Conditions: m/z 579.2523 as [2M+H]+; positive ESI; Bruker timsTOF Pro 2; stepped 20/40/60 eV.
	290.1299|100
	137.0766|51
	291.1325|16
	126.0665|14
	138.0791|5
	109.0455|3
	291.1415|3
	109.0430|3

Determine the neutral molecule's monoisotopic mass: 289.1227
What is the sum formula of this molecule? C15H16FN3O2
List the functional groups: amide, benzene ring, pyrimidine, aryl fluoride
Structure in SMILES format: Fc1ccc(C(C)(C)C(=O)Nc2cc(C)[nH]c(=O)n2)cc1
